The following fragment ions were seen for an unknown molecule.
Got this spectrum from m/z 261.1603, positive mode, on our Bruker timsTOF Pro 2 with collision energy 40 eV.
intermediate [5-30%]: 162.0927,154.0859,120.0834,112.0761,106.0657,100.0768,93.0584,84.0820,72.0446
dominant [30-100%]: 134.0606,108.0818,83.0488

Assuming [M+H]+, subtracting the adduct gives 261.1603 - 1.0073 = 260.1530 Da for the neutral.
8 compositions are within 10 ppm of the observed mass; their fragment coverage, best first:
C15H20N2O2 +2.1 ppm, 98%
C8H17FN8O +8.0 ppm, 91%
C10H21ClN6 +5.4 ppm, 86%
C15H20N2O2 explains the most fragment signal, so it is taken as the formula (+2.1 ppm, 7 rings plus double bonds).
Fragments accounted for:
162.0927 C10H12NO+, loss of C5H9NO
134.0606 C8H8NO+, loss of C7H13NO
112.0761 C6H10NO+, loss of C9H11NO
108.0818 C7H10N+, loss of C8H11NO2
100.0768 C5H10NO+, loss of C10H11NO
84.0820 C5H10N+, loss of C10H11NO2
83.0488 C5H7O+, loss of C10H14N2O
For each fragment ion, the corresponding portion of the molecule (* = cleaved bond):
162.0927 *CCC(=O)N(C)c1ccccc1
134.0606 *C(=O)N(C)c1ccccc1
112.0761 *CNC(=O)C1CCC1
108.0818 *N(C)c1ccccc1
The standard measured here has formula C15H20N2O2 and structure CN(C(=O)CCNC(=O)C1CCC1)c1ccccc1.
